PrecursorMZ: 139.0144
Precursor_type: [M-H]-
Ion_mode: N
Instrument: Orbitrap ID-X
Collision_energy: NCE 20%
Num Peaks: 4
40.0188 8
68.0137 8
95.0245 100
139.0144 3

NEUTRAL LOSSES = CO2 (carbon dioxide) to 95.0245
FORMULA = C5H4N2O3
SMILES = n1[nH]ccc(=O)c1C(=O)O
